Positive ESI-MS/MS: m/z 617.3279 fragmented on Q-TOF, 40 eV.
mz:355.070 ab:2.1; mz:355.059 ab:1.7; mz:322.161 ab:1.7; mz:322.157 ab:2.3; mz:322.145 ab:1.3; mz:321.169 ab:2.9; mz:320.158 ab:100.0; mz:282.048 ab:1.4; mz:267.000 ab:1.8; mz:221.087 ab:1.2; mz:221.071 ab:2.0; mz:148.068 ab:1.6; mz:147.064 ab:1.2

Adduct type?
[2M+Na]+
Calc. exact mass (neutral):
297.1689
Identify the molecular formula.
C14H23N3O4
Please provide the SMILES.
CC1C(=O)NCCCN1C(=O)CCC(=O)N1CCOCC1
